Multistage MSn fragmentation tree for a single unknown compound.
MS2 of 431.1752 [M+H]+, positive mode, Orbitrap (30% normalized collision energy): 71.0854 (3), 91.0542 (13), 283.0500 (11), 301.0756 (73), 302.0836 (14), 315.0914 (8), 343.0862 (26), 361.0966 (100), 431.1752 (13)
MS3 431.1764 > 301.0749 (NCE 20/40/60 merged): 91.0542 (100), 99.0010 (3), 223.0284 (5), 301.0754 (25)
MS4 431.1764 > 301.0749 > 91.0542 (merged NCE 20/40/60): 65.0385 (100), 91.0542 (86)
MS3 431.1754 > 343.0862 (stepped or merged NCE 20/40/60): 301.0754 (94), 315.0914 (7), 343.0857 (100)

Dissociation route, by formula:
C21H27N4O4S+ -(C7H14O2)-> C14H13N4O2S+ -(C7H6N4O2S)-> C7H7+
C21H27N4O4S+ -(C5H12O)-> C16H15N4O3S+
Question: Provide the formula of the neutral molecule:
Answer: C21H26N4O4S
Question: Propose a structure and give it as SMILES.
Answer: CCCCCOC(=O)CSc1nc2c(c(=O)n(Cc3ccccc3)c(=O)n2C)n1C
